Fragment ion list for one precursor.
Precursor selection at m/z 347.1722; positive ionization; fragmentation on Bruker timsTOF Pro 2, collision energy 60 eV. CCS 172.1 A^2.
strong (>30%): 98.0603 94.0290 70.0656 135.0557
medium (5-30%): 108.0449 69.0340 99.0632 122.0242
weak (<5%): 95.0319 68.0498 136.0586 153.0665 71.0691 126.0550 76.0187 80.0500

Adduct [M+H]+ -> M = 347.1722 - 1.0073 = 346.1649 Da
Formula: C17H22N4O4, +2.4 ppm, RDBE 9 (one of 52 candidates at 10 ppm).
Product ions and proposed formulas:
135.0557 C7H7N2O+, loss of C10H16N2O3
122.0242 C6H4NO2+, loss of C11H19N3O2
108.0449 C6H6NO+, loss of C11H17N3O3
98.0603 C5H8NO+, loss of C12H15N3O3
94.0290 C5H4NO+, loss of C12H19N3O3
70.0656 C4H8N+, loss of C13H15N3O4; pyrrolinium (proline/pyrrolidine immonium)
69.0340 C4H5O+, loss of C13H18N4O3
68.0498 C4H6N+, loss of C13H17N3O4
With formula C17H22N4O4, the structure that explains the spectrum is CNC(=O)c1cc(OC2CCN(C(=O)CN3CCCC3=O)C2)ccn1.
